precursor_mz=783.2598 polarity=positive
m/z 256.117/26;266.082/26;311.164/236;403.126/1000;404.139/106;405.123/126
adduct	[2M+Na]+
formula	C19H19F3N2O3
instrument	Bruker timsTOF Pro 2
collision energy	60 eV
ccs	276.9
